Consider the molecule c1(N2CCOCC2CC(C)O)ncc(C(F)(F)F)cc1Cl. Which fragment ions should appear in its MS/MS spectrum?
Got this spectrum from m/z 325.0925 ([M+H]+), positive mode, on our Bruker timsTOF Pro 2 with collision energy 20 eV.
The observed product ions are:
265.035 100 C10H9ClF3N2O+
325.093 44 C13H17ClF3N2O2+
223.025 37 C8H7ClF3N2+
307.082 23 C13H15ClF3N2O+
CCS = 165.4
